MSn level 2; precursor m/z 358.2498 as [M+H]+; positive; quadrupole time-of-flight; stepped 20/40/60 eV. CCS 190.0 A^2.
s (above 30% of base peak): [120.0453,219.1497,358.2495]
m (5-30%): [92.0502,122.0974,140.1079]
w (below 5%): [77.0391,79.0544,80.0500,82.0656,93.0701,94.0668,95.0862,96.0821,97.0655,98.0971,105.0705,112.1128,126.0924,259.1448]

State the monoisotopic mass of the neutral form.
357.2416
Precursor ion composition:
C21H32N3O2+
Peak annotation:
219.1497 C13H19N2O+; 140.1079 C8H14NO+; 120.0453 C7H6NO+
Formula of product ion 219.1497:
C13H19N2O+
Neutral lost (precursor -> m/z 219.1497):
C8H13NO
What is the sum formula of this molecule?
C21H31N3O2
Calculate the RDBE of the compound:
8
Present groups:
amide, secondary amine, benzene ring, piperidine
What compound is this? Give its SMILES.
C1CC(CCC(=O)Nc2ccc(C(=O)N3CCCCCC3)cc2)CCN1
